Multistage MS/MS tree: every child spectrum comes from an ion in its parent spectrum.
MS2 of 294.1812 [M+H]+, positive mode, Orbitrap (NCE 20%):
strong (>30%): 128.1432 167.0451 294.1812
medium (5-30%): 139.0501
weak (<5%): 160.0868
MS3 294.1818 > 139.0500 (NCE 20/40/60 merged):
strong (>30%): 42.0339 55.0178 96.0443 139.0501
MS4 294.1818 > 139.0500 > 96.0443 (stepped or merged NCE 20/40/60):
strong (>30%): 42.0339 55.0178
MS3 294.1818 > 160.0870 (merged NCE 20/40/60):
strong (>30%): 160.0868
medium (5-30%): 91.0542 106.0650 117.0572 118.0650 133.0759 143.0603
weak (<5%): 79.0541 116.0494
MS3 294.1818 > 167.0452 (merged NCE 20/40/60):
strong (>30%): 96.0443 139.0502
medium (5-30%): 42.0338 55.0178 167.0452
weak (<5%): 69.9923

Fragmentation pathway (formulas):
C15H24N3O3+ -(C9H17NO)-> C6H7N2O2+ -(CHNO)-> C5H6NO+
C15H24N3O3+ -(C8H17N)-> C7H7N2O3+
Provide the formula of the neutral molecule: C15H23N3O3
Connectivity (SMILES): Cc1[nH]c(=O)[nH]c(=O)c1CC(=O)N1CC(C)CCCC1C
